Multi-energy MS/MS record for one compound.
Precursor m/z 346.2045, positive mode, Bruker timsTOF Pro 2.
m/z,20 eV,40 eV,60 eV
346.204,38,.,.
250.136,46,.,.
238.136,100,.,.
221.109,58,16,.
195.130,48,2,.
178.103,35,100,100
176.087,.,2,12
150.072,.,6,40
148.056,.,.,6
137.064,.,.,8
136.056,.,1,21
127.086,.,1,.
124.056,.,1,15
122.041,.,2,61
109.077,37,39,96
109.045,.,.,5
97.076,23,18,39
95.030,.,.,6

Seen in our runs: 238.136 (C12H17FN3O+) tops the low-energy scan, 178.103 (C11H13FN+) tops the high-energy scan.
- Which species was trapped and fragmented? [M+H]+
- Major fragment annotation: 250.136 C13H17FN3O+, 238.136 C12H17FN3O+, 221.109 C12H14FN2O+, 195.130 C11H16FN2+, 178.103 C11H13FN+, 176.087 C11H11FN+, 150.072 C9H9FN+, 136.056 C8H7FN+
- What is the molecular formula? C18H24FN5O
- Resolved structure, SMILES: Cc1n[nH]c(C)c1CNC(=O)NC1CCCN(c2ccccc2F)C1
